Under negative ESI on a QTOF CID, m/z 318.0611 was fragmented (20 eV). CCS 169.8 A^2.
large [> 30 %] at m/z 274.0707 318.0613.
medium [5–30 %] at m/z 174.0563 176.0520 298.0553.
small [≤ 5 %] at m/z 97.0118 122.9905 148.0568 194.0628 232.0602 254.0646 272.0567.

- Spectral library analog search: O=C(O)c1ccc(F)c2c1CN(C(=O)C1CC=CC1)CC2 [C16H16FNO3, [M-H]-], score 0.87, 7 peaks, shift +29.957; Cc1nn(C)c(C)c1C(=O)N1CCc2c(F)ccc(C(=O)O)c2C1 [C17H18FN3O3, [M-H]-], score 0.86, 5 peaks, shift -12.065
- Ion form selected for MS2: [M-H]-
- Which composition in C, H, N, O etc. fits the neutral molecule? C16H14FNO3S
- Fragment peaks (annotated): 298.0553 C16H12NO3S-; 274.0707 C15H13FNOS-; 176.0520 C10H7FNO-; 174.0563 C10H8NO2-
- Which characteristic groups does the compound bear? carboxylic acid; amide; benzene ring; thiophene; aryl fluoride
- What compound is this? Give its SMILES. c1(C(=O)O)ccc(F)c2c1CN(C(=O)Cc1ccsc1)CC2
